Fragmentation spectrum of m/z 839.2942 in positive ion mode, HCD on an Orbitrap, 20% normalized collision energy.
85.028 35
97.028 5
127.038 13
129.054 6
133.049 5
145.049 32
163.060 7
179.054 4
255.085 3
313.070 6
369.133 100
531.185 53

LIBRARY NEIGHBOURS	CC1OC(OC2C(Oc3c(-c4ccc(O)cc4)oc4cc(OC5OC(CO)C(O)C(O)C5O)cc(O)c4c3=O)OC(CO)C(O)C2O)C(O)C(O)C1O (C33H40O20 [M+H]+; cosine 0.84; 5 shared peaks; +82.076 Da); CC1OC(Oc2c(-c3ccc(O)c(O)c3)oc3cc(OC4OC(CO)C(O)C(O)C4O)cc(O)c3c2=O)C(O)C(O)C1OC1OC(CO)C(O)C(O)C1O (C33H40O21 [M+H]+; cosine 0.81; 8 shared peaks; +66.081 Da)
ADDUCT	[M+H]+
FORMULA	C39H50O20
FRAGMENTS	531.185 C27H31O11+; 369.133 C21H21O6+; 85.028 C4H5O2+
CLASS	Phenylpropanoids and polyketides > Flavonoids
NP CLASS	Shikimates and Phenylpropanoids > Flavonoids
SMILES	COc1ccc(-c2oc3c(CC=C(C)C)c(OC4OC(CO)C(O)C(O)C4O)cc(O)c3c(=O)c2OC2OC(C)C(O)C(OC3OC(CO)C(O)C(O)C3O)C2O)cc1
NAME	Epimedin A1
